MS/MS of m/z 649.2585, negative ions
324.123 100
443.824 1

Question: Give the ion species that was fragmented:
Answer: [2M-H]-
Question: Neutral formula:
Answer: C19H19NO4
Question: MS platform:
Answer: Bruker timsTOF Pro 2
Question: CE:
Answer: 20 eV
Question: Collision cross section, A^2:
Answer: 246.2
